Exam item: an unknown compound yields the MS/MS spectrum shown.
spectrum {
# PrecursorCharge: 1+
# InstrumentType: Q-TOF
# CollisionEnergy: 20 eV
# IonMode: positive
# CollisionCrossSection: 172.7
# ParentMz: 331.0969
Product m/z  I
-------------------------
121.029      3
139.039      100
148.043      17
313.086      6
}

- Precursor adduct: [M+H]+
- So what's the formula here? C13H18N2O6S
- Predicted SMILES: N(Cc1cc(C(=O)O)c(C)o1)C(=O)C1CCCN1S(C)(=O)=O
- Name: 5-{[(1-methanesulfonylpyrrolidin-2-yl)formamido]methyl}-2-methylfuran-3-carboxylic acid
